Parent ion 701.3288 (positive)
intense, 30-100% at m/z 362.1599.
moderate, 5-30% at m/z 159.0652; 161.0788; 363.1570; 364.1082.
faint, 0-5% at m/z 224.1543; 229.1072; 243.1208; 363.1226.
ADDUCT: [2M+Na]+
FORMULA: C18H21N5O2
PRECURSOR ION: C36H42N10NaO4+
FRAGMENTS: 362.1599 C18H21N5NaO2+
GROUPS: amide; nitrile; benzene ring
SMILES: Cc1nnc2n1CCN(C(=O)C(Oc1ccccc1C#N)C(C)C)C2
INSTRUMENT: Bruker timsTOF Pro 2
COLLISION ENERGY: 60 eV
CCS: 260.6
